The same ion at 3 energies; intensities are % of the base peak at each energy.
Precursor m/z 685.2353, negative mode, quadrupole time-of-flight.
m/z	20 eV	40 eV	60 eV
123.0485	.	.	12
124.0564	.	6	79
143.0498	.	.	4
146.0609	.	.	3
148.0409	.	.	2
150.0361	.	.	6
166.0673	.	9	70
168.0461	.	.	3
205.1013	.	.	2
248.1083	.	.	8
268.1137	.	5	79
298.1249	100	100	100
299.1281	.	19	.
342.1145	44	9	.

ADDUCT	[2M-H]-
FORMULA	C19H18FNO4
SMILES	O=C(O)Cc1ccc(NC(=O)CC2OCCc3ccccc32)cc1F
